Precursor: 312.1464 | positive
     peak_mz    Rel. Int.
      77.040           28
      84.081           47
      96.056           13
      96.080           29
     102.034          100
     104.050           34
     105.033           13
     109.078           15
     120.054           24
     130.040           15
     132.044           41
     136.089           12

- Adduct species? [M+H]+
- Elemental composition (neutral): C16H17N5O2
- Best-matching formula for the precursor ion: C16H18N5O2+
- Key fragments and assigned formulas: 132.044 C8H6NO+; 120.054 C6H6N3+; 109.078 C6H9N2+; 104.050 C7H6N+; 102.034 C7H4N+; 96.080 C6H10N+; 84.081 C5H10N+; 77.040 C6H5+
- Characteristic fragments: 84.081 = tetrahydropyridinium (piperidine type); 77.040 = phenyl
- SMILES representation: N#Cc1ccccc1OCC(=O)N1CCCCC1c1nc[nH]n1
- Instrument: Bruker timsTOF Pro 2
- CE: 60 eV
- CCS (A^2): 167.8
